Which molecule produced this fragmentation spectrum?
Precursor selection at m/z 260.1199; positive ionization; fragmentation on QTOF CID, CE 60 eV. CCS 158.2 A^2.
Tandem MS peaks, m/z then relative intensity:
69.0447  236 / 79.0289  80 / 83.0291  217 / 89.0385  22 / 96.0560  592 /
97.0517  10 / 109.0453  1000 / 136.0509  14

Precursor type [M+H]+; M(neutral) = 260.1199 - 1.0073 = 259.1126 Da.
formula_candidates=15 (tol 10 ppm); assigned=C14H14FN3O; error=+2.1 ppm; rdbe=9
Formulas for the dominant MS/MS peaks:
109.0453 C7H6F+, loss of C7H9N3O; fluorobenzyl
96.0560 C4H6N3+, loss of C10H9FO
79.0289 C4H3N2+, loss of C10H12FNO
The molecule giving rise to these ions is CC(Cc1cccc(F)c1)C(=O)Nc1cnccn1 (C14H14FN3O).
